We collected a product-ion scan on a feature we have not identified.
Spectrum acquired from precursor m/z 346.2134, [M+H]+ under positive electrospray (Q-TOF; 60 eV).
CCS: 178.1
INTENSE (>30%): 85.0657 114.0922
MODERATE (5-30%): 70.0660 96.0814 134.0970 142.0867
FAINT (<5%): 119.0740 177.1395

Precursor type [M+H]+; M(neutral) = 346.2134 - 1.0073 = 345.2061 Da.
Within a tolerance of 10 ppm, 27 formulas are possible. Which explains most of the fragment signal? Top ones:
C12H27N9OS +0.6 ppm, 100%
C16H28FN3O4 -0.8 ppm, 100%
C17H32NO4P -2.2 ppm, 100%
C19H27N3O3 +2.6 ppm, 100%
Parsimony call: C19H27N3O3 (+2.6 ppm, RDBE 8) beats C12H27N9OS, which covers the fragments equally but needs more heteroatom kinds.
Sub-formulas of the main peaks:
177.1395 C11H17N2+, loss of C8H11NO3
142.0867 C7H12NO2+, loss of C12H16N2O
134.0970 C9H12N+, loss of C10H16N2O3
119.0740 C8H9N+, loss of C11H19N2O3
114.0922 C6H12NO+, loss of C13H16N2O2
96.0814 C6H10N+, loss of C13H18N2O3
85.0657 C5H9O+, loss of C14H19N3O2
70.0660 C4H8N+, loss of C15H20N2O3
Cleavage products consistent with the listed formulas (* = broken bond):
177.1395 *N1CCN(c2cccc(C)c2)CC1
142.0867 *CN1CCCCC(O)C1=O
85.0657 *CCCCC(*)O
All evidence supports C19H27N3O3 with the connectivity Cc1cccc(N2CCN(C(=O)CN3CCCCC(O)C3=O)CC2)c1.
